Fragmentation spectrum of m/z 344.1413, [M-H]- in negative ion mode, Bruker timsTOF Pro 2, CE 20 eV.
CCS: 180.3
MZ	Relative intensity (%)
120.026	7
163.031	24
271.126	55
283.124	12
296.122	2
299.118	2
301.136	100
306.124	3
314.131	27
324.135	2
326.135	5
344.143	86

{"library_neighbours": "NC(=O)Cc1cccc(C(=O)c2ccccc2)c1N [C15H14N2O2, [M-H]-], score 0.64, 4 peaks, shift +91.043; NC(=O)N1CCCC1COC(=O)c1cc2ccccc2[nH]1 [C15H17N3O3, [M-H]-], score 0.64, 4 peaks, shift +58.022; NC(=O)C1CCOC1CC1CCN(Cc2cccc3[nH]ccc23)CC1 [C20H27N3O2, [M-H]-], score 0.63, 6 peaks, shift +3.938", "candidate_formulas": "C18H20FN3O3 (-0.8 ppm), C12H26Cl2FN5O (-3.7 ppm), C17H25ClFNO3 (-6.2 ppm), C16H17F2N7 (-8.0 ppm), C10H25ClFN7OS (-8.1 ppm); 60 CHNOPSFCl formulas within 10 ppm", "formula": "C18H20FN3O3", "precursor_ion": "C18H19FN3O3-", "groups": "amide, nitrile, benzene ring, piperidine, aryl fluoride", "smiles": "N#Cc1cc(C(=O)N2CCC(C3OCCC3C(N)=O)CC2)ccc1F"}
